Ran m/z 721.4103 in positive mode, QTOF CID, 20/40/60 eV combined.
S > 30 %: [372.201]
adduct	[2M+Na]+
neutral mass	349.2114
formula	C17H27N5O3
